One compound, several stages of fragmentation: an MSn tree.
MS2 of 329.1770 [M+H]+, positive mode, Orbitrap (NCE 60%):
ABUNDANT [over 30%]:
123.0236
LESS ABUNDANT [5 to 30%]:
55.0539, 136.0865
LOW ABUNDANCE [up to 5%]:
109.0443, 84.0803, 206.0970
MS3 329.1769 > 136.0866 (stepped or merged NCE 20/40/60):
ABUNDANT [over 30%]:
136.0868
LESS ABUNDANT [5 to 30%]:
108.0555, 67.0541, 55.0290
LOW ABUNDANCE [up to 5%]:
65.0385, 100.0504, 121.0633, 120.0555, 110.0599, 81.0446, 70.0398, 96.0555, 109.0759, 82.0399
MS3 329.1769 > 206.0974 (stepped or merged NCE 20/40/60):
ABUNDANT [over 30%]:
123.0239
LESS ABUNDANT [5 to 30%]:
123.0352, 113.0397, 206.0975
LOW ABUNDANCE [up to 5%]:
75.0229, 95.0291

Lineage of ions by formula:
C18H22FN4O+ -(C11H12FNO)-> C7H10N3+
C18H22FN4O+ -(C6H9N3)-> C12H13FNO+
- Which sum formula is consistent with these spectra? C18H21FN4O
- Suggested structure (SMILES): O=C(c1ccccc1F)N1CCCCC1c1nncn1CC1CC1
- Name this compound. 2-[4-(CYCLOPROPYLMETHYL)-4H-1,2,4-TRIAZOL-3-YL]-1-(2-FLUOROBENZOYL)PIPERIDINE
